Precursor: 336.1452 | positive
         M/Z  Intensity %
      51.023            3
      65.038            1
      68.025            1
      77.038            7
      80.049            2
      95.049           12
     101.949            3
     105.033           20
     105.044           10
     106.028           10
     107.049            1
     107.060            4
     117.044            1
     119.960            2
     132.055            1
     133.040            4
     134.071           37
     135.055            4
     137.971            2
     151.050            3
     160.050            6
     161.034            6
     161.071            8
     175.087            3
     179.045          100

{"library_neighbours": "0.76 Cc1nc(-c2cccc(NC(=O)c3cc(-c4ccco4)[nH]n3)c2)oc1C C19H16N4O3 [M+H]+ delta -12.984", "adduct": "[M+H]+", "formula": "C18H17N5O2", "smiles": "[nH]1nc(C(=O)Nc2ccc3cnn(C(C)C)c3c2)cc1-c1ccco1", "instrument": "Orbitrap ID-X", "collision_energy": "NCE 60"}
